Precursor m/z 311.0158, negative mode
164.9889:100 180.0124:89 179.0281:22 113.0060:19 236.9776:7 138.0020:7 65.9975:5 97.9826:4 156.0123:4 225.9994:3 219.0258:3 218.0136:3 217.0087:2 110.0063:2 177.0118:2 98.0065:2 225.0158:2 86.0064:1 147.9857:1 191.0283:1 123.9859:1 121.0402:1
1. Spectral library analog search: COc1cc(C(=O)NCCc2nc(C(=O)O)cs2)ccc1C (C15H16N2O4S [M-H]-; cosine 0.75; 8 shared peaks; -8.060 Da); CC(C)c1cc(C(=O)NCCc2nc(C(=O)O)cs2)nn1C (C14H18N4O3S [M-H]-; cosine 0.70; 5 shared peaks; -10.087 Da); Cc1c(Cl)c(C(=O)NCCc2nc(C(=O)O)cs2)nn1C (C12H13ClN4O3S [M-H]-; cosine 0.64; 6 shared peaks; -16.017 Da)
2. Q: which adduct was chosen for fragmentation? [M-H]-
3. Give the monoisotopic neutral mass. 312.0238
4. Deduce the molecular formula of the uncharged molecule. C12H12N2O4S2
5. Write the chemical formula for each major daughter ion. 164.9889 C7H3NO2S-; 156.0123 C6H6NO2S-; 138.0020 C6H4NOS-; 113.0060 C5H5OS-; 97.9826 C4H2OS-
6. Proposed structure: COc1csc(C(=O)NCCc2nc(C(=O)O)cs2)c1
7. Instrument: Bruker timsTOF Pro 2
8. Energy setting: 40 eV
9. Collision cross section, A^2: 180.2
